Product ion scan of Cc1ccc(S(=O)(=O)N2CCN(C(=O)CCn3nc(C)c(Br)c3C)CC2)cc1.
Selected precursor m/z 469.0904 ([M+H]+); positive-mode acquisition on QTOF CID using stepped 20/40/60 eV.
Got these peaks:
strong (>30%): 228.998 [C8H10BrN2O+] 174.987 [C5H8BrN2+] 469.091 [C19H26BrN4O3S+] 241.101 [C11H17N2O2S+] 295.112
medium (5-30%): 91.054 [C7H7+] 85.076 [C4H9N2+] 155.017 [C7H7O2S+]
Collision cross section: 192.9
